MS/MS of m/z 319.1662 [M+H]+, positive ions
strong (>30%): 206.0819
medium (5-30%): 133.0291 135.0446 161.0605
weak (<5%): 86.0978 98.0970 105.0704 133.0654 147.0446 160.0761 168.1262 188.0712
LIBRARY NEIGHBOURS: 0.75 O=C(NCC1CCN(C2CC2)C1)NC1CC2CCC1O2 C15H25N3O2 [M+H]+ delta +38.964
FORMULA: C17H22N2O4
PRECURSOR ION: C17H23N2O4+
SMILES: O=C(O)c1cccc2c1OCCN(CC(=O)N1CCCCC1)C2
INSTRUMENT: Bruker timsTOF Pro 2
COLLISION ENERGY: 40 eV
CCS: 177.2
